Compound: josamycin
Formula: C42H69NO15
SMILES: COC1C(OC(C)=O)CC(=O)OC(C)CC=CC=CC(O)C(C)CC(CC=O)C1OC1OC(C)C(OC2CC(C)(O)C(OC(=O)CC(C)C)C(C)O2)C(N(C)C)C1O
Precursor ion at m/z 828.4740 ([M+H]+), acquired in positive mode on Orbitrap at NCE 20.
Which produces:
mz	174.112	109.065	229.143	828.471	83.049	600.337	402.249	156.102	211.132	132.102
abundance	100	47	42	5	5	3	3	3	2	2
ann	C8H16NO3+	C7H9O+	C12H21O4+	C42H70NO15+	C5H7O+	C30H50NO11+	C20H36NO7+	C8H14NO2+	C12H19O3+	C6H14NO2+
